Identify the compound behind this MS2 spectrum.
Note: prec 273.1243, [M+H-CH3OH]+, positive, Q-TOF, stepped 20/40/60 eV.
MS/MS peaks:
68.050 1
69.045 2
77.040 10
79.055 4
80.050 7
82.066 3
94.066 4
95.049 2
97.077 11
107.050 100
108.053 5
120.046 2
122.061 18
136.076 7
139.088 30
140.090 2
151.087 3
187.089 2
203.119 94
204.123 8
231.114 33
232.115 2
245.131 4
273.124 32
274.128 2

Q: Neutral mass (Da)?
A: 304.1423
Q: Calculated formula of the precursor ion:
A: C15H17N2O3+
Q: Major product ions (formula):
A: 231.114 C13H15N2O2+; 203.119 C12H15N2O+; 139.088 C7H11N2O+; 122.061 C7H8NO+; 107.050 C7H7O+; 97.077 C5H9N2+; 80.050 C5H6N+; 77.040 C6H5+
Q: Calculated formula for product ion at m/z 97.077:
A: C5H9N2+
Q: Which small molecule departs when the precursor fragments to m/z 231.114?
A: C2H2O
Q: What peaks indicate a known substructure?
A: 77.040 = phenyl
Q: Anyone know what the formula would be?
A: C16H20N2O4
Q: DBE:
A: 8
Q: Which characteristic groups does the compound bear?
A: amide; lactam; phenol; methoxy; benzene ring; pyrrolidine
Q: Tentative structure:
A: COC(C(=O)N1C2CCC1CC(=O)NC2)c1ccc(O)cc1
Q: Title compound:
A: 9-[2-(4-hydroxyphenyl)-2-methoxyacetyl]-3,9-diazabicyclo[4.2.1]nonan-4-one
